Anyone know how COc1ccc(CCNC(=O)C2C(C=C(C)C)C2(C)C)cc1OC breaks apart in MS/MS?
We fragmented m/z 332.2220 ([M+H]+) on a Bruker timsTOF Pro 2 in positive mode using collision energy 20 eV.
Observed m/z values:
208.097	100	C11H14NO3+
151.112	42	C10H15O+
123.117	40	C9H15+
165.092	40	C10H13O2+
332.223	25	C20H30NO3+
182.119	5	C10H16NO2+
276.160	3	C16H22NO3+
81.070	3	C6H9+
150.068	3	C9H10O2+
125.133	2	C9H17+
264.160	2	C15H22NO3+
